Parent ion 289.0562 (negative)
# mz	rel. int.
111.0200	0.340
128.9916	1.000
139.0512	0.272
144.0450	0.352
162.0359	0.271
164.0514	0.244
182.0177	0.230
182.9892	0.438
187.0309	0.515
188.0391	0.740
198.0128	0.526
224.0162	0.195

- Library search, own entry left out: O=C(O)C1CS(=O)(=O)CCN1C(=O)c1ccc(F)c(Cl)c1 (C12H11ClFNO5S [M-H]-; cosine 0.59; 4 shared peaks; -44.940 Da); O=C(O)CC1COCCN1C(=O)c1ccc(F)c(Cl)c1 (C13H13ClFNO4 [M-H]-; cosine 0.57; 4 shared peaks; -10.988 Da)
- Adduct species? [M-H]-
- Neutral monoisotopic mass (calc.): 290.0634
- Which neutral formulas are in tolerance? C12H13ClF2N2O2 (+0.4 ppm), C13H11FN4OS (-1.0 ppm), C16H10N4S (+3.0 ppm); 49 CHNOPSFCl formulas within 10 ppm
- Neutral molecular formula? C12H13ClF2N2O2
- Functional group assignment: amide; benzene ring; aryl fluoride; aryl chloride
- Putative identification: 2-[(3-chloro-4-fluorophenyl)formamido]-N-(2-fluoroethyl)propanamide
- In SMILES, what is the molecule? CC(NC(=O)c1ccc(F)c(Cl)c1)C(=O)NCCF
- Instrument: Bruker timsTOF Pro 2
- Which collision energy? 40 eV
- Collision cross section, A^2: 162.8
